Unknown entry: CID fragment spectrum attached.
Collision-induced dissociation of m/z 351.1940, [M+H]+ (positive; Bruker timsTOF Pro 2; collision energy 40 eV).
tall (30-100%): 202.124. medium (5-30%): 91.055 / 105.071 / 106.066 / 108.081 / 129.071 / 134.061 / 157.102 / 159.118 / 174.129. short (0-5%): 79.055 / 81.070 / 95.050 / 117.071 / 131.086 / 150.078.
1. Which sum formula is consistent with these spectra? C19H22N6O
2. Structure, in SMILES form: Cn1ncc2c(NCc3cccc(NC(=O)C4CCCC4)c3)ncnc21
